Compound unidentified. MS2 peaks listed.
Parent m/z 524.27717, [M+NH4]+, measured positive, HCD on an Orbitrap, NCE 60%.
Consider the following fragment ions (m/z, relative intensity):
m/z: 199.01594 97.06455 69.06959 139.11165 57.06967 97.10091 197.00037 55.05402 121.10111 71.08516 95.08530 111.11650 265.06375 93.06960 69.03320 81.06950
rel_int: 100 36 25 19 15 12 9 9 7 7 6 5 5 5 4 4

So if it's [M+NH4]+, the molecule itself is 524.27717 - 18.0338 = 506.2433 Da.
Elemental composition C28H39ClO6 (-0.3 ppm, RDBE 9), picked from 134 formulas within 5 ppm.
Interpreting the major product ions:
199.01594 C9H8ClO3+, loss of C19H35NO3
197.00037 C9H6ClO3+, loss of C19H37NO3
139.11165 C9H15O+, loss of C19H28ClNO5
97.10091 C7H13+, loss of C21H30ClNO6
97.06455 C6H9O+, loss of C22H34ClNO5
69.06959 C5H9+, loss of C23H34ClNO6; prenyl cation
57.06967 C4H9+, loss of C24H34ClNO6; butyl cation
Rough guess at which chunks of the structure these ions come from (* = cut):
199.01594 *Cc1c(O)c(Cl)c(C)c(C=O)c1O
197.00037 *Cc1c(O)c(Cl)c(C)c(C=O)c1O
139.11165 *C1(C)C(C)CCC(=O)C1C
57.06967 *CC(C)C
Structure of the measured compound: Cylindrol A4, C28H39ClO6, CC(=CCc1c(O)c(Cl)c(C)c(C=O)c1O)C(CC1(C)C(C)CCC(=O)C1C)OC(=O)CC(C)C.
Class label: Organooxygen compounds / Carbonyl compounds
Isolated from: Thelonectria lucida
